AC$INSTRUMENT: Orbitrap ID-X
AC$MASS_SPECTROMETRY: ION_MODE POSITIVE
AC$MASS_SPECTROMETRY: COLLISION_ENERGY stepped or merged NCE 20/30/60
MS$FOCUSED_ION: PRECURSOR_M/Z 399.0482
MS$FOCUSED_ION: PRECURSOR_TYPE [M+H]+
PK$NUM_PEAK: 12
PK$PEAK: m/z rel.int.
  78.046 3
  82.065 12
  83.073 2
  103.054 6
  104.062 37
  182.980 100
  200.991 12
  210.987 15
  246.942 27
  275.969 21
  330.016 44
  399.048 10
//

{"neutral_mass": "398.0412", "fragments": "330.016 C13H17BrNO2S+, 182.980 C8H8Br+, 104.062 C8H8+", "formula": "C15H19BrN4O2S", "groups": "sulfonamide; benzene ring; piperidine; aryl bromide", "smiles": "Cc1cc(Br)cc(C)c1S(=O)(=O)N1CCCC(n2cncn2)C1"}
